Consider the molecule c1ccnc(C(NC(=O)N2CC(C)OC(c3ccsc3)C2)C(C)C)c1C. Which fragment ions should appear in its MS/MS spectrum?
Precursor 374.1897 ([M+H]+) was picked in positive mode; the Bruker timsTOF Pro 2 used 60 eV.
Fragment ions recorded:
peak_mz;relative abundance;Ion
148.1123;100;C10H14N+
107.0731;31;C7H9N+
106.0654;28;C7H8N+
118.0654;23;
133.0887;13;C9H11N+
132.0810;12;C9H10N+
120.0809;6;
119.0640;4;
148.0633;4;C8H8N2O+
92.0500;4;C6H6N+
79.0547;3;
